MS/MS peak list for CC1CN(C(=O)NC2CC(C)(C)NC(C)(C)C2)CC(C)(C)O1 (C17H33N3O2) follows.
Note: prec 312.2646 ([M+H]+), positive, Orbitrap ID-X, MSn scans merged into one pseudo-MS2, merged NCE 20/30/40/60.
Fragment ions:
strong (>30%): 58.0650 [C3H8N+] 81.0698 [C6H9+] 123.1167 [C9H15+] 130.1225 [C7H16NO+] 183.1492 [C10H19N2O+] 312.2646 [C17H34N3O2+]
medium (5-30%): 73.0646 [C4H9O+] 156.1018 [C8H14NO2+]
